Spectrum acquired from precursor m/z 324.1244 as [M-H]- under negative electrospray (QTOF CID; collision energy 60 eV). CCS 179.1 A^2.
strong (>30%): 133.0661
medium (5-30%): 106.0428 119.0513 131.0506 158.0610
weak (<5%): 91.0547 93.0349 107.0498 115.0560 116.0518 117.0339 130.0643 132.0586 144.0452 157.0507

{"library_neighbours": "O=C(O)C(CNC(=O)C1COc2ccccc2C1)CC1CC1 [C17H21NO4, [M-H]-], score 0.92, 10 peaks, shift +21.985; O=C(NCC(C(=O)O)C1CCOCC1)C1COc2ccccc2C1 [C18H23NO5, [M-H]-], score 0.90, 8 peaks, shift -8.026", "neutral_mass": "325.1314", "formula": "C19H19NO4", "fragments": "158.0610 C10H8NO-, 144.0452 C9H6NO-, 133.0661 C9H9O-, 131.0506 C9H7O-, 119.0513 C8H7O-, 117.0339 C8H5O-, 107.0498 C7H7O-, 106.0428 C7H6O-", "smiles": "O=C(O)c1cccc(CCNC(=O)C2COc3ccccc3C2)c1"}
